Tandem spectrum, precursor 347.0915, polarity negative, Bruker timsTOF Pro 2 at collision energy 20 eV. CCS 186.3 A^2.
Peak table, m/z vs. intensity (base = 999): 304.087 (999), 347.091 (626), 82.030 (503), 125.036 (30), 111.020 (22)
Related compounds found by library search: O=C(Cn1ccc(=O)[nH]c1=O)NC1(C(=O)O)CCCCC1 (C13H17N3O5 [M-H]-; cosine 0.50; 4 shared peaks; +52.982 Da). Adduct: [M-H]-. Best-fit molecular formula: C16H17ClN4O3. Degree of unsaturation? 10. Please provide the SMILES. O=C(Cn1ccc(=O)[nH]c1=O)NC1CCN(c2cccc(Cl)c2)C1.
